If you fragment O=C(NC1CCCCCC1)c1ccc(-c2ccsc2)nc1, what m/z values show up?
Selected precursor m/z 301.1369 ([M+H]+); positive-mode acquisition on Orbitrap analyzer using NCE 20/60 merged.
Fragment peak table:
112.1120 2 C7H14N+
160.0216 4 C9H6NS+
162.0372 13 C9H8NS+
178.0322 11
190.0322 10 C10H8NOS+
205.0431 61 C10H9N2OS+
301.1369 100 C17H21N2OS+
